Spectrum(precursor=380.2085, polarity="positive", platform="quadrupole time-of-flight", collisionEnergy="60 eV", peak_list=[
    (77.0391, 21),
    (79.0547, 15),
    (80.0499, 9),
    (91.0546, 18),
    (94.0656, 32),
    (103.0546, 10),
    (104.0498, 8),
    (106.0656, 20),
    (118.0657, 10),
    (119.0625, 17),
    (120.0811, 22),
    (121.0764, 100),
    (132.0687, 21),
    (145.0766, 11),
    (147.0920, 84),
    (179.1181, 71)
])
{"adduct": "[M+H]+", "neutral_mass": "379.2008", "candidate_formulas": "C21H25N5O2 (+1.1 ppm), C15H31Cl2N7 (-1.5 ppm), C10H27F2N7O6 (+5.6 ppm), C16H23F2N9 (-8.5 ppm); 43 CHNOPSFCl formulas within 10 ppm", "formula": "C21H25N5O2", "fragments": "179.1181 C10H15N2O+; 147.0920 C9H11N2+; 132.0687 C8H8N2+; 121.0764 C7H9N2+; 120.0811 C8H10N+; 106.0656 C7H8N+; 91.0546 C7H7+; 77.0391 C6H5+", "groups": "amide, methoxy, benzene ring, pyrazole", "smiles": "COCCn1cc2c(n1)C(NC(=O)c1cnn(Cc3ccccc3)c1)CCC2"}
